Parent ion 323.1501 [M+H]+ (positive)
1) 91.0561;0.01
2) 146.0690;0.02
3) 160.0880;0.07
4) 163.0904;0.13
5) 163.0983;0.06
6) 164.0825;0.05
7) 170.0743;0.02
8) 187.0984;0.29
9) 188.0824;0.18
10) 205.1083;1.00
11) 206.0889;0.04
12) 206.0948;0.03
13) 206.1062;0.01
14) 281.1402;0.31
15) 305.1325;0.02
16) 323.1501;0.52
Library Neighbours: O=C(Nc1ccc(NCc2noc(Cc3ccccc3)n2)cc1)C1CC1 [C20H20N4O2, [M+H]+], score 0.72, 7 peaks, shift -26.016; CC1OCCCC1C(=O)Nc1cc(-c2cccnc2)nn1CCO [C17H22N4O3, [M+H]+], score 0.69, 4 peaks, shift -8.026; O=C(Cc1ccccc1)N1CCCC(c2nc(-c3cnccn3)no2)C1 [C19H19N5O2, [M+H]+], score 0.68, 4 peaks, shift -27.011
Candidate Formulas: C18H18N4O2 (-0.5 ppm), C10H20ClFN8O (-1.4 ppm), C10H23ClN8S (-8.3 ppm); 38 CHNOPSFCl formulas within 10 ppm
Formula: C18H18N4O2
Rdbe: 12
Groups: amide, aniline nitrogen, benzene ring
Smiles: CC(=O)Nc1cccc(NCc2noc(Cc3ccccc3)n2)c1
Instrument: Bruker timsTOF Pro 2
Collision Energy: 20 eV
Ccs: 177.6
